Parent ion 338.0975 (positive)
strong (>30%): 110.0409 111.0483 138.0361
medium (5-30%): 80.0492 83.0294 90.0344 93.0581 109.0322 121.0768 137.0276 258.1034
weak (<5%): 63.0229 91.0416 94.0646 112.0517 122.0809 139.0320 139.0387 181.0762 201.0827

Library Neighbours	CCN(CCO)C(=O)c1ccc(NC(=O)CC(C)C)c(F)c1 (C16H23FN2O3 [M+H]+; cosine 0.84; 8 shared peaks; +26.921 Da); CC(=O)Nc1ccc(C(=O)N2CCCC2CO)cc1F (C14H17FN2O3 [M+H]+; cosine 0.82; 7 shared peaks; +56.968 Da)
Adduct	[M+H]+
Formula	C15H16FN3O3S
Groups	amide, aniline nitrogen, sulfonamide, benzene ring, pyridine, aryl fluoride
Smiles	CN(Cc1ccncc1)C(=O)c1ccc(F)c(NS(C)(=O)=O)c1
Name	4-fluoro-3-methanesulfonamido-N-methyl-N-[(pyridin-4-yl)methyl]benzamide
Instrument	Bruker timsTOF Pro 2
Collision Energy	60 eV
Ccs	172.8
